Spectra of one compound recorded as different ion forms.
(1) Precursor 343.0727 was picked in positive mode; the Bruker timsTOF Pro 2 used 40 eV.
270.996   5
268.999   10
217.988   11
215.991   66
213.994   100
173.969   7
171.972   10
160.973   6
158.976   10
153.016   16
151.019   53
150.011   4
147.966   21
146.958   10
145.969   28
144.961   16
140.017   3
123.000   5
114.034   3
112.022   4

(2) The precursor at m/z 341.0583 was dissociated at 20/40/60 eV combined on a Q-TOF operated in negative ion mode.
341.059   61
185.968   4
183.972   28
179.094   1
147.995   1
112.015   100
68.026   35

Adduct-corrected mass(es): 342.0654 from 343.0727 as [M+H]+; 342.0656 from 341.0583 as [M-H]-.
formula: C14H16Cl2N4O2
fragments: from the [M+H]+ precursor, 268.999 C10H7Cl2N4O+, 213.994 C8H6Cl2N3+, 145.969 C6H4Cl2+, 144.961 C6H3Cl2+
smiles: CC(C)C(O)CNC(=O)c1cnnn1-c1cccc(Cl)c1Cl
